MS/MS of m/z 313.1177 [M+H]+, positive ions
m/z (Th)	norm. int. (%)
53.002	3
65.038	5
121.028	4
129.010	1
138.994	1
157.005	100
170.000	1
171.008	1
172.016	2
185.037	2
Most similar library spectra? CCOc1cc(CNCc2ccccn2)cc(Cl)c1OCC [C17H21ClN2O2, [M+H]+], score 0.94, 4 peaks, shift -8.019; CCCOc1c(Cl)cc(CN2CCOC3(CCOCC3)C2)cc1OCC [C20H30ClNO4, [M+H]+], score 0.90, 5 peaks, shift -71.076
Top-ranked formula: C12H17ClN6O2
Structure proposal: CCOc1cc(CNn2nnnc2N)cc(Cl)c1OCC
Instrument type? Orbitrap ID-X
Energy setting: NCE 60
